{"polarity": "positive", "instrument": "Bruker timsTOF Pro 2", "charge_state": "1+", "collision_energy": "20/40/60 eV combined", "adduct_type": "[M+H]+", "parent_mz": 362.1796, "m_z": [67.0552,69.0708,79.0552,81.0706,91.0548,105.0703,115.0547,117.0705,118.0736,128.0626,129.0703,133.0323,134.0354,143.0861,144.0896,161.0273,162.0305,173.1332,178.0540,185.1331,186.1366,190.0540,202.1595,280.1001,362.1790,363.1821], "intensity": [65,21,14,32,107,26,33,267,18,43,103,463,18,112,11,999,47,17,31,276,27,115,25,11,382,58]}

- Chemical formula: C20H27NO3S
- Annotate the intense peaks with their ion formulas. 190.0540 C7H12NO3S+; 185.1331 C14H17+; 161.0273 C6H9O3S+; 133.0323 C5H9O2S+; 117.0705 C9H9+
- Top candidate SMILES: C1CC(C(=O)N2CC3(CCCCC3)C2c2ccccc2)CCS1(=O)=O
